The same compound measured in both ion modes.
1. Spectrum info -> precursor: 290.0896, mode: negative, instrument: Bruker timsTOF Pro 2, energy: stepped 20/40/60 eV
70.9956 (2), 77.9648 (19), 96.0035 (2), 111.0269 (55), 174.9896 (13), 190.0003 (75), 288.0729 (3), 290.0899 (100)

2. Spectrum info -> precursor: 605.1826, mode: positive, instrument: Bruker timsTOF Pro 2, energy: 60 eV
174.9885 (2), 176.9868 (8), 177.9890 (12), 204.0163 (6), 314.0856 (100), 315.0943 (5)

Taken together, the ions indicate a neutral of 291.0969 from 290.0896 as [M-H]-, 291.0967 from 605.1826 as [2M+Na]+.
FORMULA: C12H21NO3S2
FRAGMENTS: from the [2M+Na]+ precursor, 314.0856 C12H21NNaO3S2+, 204.0163 C7H10NO2S2+
SMILES: CCC(C)C(O)CNS(=O)(=O)c1cc(C)c(C)s1
